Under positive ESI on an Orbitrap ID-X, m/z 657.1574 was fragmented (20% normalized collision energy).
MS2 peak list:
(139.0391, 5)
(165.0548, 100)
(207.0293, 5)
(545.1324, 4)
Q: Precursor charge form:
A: [M+H]+
Q: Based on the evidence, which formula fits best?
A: C30H28N2O15
Q: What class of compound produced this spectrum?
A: Pyrimidine nucleosides
Q: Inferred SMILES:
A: C=C(Oc1cc(C(=O)OCC2OC(n3ccc(=O)[nH]c3=O)C(OC(C)=O)C2OC(=O)c2c(C)cc(O)cc2OC)ccc1O)C(=O)O
